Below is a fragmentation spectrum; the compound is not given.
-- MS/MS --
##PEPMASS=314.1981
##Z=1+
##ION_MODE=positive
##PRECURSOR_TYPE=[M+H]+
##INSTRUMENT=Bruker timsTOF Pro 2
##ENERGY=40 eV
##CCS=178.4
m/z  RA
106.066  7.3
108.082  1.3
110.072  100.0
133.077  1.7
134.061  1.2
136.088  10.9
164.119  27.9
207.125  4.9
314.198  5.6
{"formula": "C17H23N5O", "smiles": "Cc1ccc(C(=O)NC2CCN(c3nccn3C)CC2)nc1C"}
